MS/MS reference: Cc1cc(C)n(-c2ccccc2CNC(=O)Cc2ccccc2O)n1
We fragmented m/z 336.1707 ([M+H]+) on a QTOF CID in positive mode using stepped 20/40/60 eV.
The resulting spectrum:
ProductMz | I % | Ion
77.0396 | 4 | C6H5+
107.0498 | 13 | C7H7O+
115.0550 | 3 | 
117.0649 | 4 | 
129.0581 | 2 | C9H7N+
143.0737 | 6 | 
144.0813 | 7 | 
167.0737 | 5 | C12H9N+
168.0809 | 4 | C12H10N+
169.0777 | 6 | C11H9N2+
170.0846 | 8 | C11H10N2+
185.1084 | 100 | C12H13N2+
202.1349 | 21 | C12H16N3+
318.1610 | 8 | C20H20N3O+
336.1717 | 17 | C20H22N3O2+
Ion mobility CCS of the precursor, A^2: 179.1
